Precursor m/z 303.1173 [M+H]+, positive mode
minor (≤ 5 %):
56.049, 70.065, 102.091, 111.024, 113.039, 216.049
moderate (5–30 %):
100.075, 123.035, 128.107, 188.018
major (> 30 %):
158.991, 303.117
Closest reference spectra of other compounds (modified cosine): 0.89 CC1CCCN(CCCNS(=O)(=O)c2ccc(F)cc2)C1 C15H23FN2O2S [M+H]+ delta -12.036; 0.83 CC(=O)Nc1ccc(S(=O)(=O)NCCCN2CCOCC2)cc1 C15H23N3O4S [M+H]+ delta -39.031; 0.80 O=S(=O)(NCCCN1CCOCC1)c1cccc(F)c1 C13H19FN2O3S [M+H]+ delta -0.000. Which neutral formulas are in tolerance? C13H19FN2O3S (-0.1 ppm), C11H21F2O5P (+1.8 ppm), C21H15FO (-2.2 ppm), C16H18N2O2S (+3.7 ppm), C8H23ClN6S2 (-4.6 ppm); 23 CHNOPSFCl formulas within 5 ppm. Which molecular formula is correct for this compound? C13H19FN2O3S. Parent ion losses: C4H9NO (morpholine) to 216.049. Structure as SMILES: O=S(=O)(NCCCN1CCOCC1)c1ccccc1F. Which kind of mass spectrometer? Orbitrap ID-X. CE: merged NCE 20/45/60.
